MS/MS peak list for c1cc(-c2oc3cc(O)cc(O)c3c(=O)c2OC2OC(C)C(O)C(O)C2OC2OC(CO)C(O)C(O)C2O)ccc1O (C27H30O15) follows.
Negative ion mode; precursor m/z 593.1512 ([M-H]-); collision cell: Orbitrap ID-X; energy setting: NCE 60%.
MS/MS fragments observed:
151.0027 <39>; 227.0340 <270>; 229.0495 <41>; 255.0287 <766>; 256.0366 <67>; 257.0443 <29>; 284.0314 <1000>; 285.0395 <147>
